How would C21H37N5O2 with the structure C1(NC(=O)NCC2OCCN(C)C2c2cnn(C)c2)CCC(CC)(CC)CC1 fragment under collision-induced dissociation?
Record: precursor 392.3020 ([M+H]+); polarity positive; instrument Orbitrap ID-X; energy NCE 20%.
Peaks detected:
{58.0651, 6}, {112.0756, 24}, {154.0974, 4}, {156.1747, 4}, {180.1133, 2}, {182.1289, 41}, {194.1289, 32}, {211.1555, 10}, {237.1348, 100}, {392.3020, 19}
